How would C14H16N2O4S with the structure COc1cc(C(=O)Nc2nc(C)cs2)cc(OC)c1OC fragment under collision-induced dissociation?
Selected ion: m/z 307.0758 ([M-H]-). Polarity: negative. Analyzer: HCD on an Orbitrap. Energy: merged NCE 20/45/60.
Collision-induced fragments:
# High (30-100%)
112.0094 [C4H4N2S-] 307.0760
# Mid (5-30%)
205.0242 292.0527
# Low (0-5%)
69.9875 70.9827 220.0476 221.0556 235.0712 277.0278 [C12H9N2O4S-]
